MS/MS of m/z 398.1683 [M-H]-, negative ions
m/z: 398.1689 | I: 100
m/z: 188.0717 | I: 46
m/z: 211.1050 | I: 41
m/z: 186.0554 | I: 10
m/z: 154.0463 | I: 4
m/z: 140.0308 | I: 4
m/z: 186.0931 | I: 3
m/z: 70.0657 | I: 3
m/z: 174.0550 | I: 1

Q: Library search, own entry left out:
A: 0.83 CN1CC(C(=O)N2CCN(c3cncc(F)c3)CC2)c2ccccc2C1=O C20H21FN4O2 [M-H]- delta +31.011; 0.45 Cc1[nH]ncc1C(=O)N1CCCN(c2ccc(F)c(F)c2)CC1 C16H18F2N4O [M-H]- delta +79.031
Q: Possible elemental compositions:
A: C22H23F2N3O2 (-0.6 ppm), C16H33NO6S2 (+1.6 ppm), C16H26ClN7O3 (-7.5 ppm), C17H29F3NO4P (-7.6 ppm); 91 CHNOPSFCl formulas within 10 ppm
Q: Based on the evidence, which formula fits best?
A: C22H23F2N3O2
Q: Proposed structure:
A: CN1CC(C(=O)N2CCCN(c3ccc(F)c(F)c3)CC2)c2ccccc2C1=O
Q: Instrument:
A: Bruker timsTOF Pro 2
Q: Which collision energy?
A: 20 eV
Q: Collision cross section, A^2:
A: 195.0
